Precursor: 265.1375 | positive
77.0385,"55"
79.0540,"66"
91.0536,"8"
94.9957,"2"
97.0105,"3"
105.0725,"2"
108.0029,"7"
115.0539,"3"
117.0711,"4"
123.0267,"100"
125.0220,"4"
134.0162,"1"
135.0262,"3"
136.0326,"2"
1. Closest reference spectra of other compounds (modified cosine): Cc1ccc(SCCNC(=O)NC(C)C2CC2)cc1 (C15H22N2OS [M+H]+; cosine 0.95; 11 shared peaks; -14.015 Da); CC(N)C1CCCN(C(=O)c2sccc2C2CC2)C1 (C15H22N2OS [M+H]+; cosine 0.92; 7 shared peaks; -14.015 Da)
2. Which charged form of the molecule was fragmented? [M+H]+
3. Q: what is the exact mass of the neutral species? 264.1296
4. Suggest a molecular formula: C14H20N2OS
5. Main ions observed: 123.0267 C7H7S+, 108.0029 C6H4S+, 91.0536 C7H7+, 79.0540 C6H7+, 77.0385 C6H5+
6. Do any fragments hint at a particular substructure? 77.0385 = phenyl
7. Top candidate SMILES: Cc1ccc(SCCNC(=O)NCC2CC2)cc1
8. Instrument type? Bruker timsTOF Pro 2
9. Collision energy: 60 eV
10. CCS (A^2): 160.1
